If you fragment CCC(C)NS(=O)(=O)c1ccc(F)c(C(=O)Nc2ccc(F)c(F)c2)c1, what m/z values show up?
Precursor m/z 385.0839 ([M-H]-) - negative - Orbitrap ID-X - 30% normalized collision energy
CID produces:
<5%	111.0249, 128.0314, 154.0107, 301.1148, 365.0762
5-30%	136.0436, 385.0827
>30%	230.0650
